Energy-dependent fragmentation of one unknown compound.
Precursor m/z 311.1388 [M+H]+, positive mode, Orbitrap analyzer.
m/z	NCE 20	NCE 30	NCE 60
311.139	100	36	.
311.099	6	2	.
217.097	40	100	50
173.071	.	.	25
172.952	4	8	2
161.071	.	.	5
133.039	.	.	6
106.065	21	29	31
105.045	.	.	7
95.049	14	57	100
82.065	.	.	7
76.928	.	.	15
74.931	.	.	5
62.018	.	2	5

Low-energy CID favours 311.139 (C18H19N2O3+), whereas high-energy CID favours 95.049 (C6H7O+).
{"fragments": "217.097 C12H13N2O2+; 173.071 C10H9N2O+; 106.065 C7H8N+; 95.049 C6H7O+", "formula": "C18H18N2O3", "smiles": "O=C(Nc1ccc(N2CCCCC2=O)cc1)Oc1ccccc1"}
